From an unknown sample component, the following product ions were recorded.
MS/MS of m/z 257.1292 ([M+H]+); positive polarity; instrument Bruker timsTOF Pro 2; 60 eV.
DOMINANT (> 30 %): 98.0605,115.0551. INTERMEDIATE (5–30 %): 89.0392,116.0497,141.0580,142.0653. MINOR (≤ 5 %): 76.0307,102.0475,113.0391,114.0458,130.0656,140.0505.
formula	C15H16N2O2
smiles	O(C(=O)N1CCCC1)c1cccc2ccc(C)nc12
